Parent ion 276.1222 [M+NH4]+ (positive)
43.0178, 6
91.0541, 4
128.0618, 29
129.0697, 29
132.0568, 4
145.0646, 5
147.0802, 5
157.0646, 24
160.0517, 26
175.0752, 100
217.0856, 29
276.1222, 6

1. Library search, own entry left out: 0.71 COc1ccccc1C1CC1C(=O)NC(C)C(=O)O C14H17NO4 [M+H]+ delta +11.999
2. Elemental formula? C15H14O4
3. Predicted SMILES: CC(=O)Oc1cc(C)c(OC(C)=O)c2ccccc12
4. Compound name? Acetomenaphthone
5. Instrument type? Orbitrap ID-X, MSn scans merged into one pseudo-MS2
6. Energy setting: NCE 15/20/40/60 merged
